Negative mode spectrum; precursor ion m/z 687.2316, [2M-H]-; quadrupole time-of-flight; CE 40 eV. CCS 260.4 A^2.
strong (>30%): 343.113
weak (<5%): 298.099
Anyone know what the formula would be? C16H14F2N6O. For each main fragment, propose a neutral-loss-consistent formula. 343.113 C16H13F2N6O-.
